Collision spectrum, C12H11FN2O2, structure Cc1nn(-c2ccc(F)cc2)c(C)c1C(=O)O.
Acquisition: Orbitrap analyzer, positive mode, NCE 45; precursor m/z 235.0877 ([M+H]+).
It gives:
42.0337 13
103.0540 13
110.0399 8
123.0602 12
130.0649 9
133.0447 11
135.0477 100
136.0555 11
148.0555 19
149.0634 11
150.0713 25
151.0664 42
176.0744 15
191.0978 72
235.0877 24
